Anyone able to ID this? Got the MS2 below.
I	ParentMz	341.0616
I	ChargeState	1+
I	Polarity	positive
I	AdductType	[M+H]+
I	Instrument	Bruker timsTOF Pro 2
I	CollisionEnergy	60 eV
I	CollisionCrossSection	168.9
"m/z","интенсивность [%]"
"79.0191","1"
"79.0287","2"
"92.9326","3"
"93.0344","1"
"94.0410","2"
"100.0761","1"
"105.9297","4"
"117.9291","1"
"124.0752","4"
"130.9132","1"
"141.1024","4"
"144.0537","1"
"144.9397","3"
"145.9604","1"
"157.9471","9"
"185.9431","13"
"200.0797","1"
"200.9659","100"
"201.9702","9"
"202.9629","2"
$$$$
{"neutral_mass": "340.0535", "precursor_ion": "C13H18BrN4O2+", "fragments": "200.9659 C6H6BrN2O+; 185.9431 C5H3BrN2O+; 157.9471 C4H3BrN2+", "formula": "C13H17BrN4O2", "rdbe": "7", "groups": "amide; lactam; piperidine; pyrazole; aryl bromide", "smiles": "CCc1n[nH]c(C(=O)N2CCCC3C(=O)NCC32)c1Br"}
